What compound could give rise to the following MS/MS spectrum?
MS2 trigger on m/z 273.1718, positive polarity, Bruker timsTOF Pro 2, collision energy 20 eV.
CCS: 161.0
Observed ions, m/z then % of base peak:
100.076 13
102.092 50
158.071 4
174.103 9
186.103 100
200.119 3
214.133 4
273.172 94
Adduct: [M+H]+
Formula: C15H20N4O
Groups: alcohol; tertiary amine; aniline nitrogen; benzene ring
Smiles: OCCN1CCCN(c2cnc3ccccc3n2)CC1
